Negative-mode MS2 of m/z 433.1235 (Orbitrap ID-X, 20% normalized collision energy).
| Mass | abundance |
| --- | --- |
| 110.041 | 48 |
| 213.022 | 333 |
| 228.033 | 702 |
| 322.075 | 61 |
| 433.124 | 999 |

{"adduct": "[M-H]-", "formula": "C21H23FN2O5S", "precursor_ion": "C21H22FN2O5S-", "fragments": "322.075 C15H16NO5S-; 228.033 C9H10NO4S-; 213.022 C9H9O4S-; 110.041 C6H5FN-", "smiles": "CCOC(=O)c1cccc(S(=O)(=O)N2CCC(C(=O)Nc3ccc(F)cc3)CC2)c1"}
